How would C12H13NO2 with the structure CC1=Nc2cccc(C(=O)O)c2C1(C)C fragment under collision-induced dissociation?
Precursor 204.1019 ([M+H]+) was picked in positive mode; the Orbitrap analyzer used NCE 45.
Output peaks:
Strong (above 30% of base peak): 143.0729,144.0808,145.0885,174.0551,188.0707,189.0785 | Medium (5-30%): 130.0651,158.0964,159.1042,160.1121,186.0915,204.1021
